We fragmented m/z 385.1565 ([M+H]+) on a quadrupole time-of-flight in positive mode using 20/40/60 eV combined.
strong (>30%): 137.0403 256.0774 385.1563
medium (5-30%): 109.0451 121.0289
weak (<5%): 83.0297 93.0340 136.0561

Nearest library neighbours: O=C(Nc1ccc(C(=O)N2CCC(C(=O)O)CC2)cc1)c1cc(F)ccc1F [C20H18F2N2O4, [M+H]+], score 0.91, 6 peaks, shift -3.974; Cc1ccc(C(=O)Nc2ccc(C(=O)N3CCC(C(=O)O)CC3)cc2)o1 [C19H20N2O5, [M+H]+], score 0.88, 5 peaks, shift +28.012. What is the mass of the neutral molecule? 384.1485. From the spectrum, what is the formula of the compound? C21H21FN2O4. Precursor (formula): C21H22FN2O4+. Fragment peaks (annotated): 256.0774 C15H11FNO2+; 137.0403 C8H6FO+; 121.0289 C7H5O2+; 109.0451 C7H6F+. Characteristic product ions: 109.0451 = fluorobenzyl. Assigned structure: Cc1cc(F)cc(C(=O)Nc2ccc(C(=O)N3CCC(C(=O)O)CC3)cc2)c1.
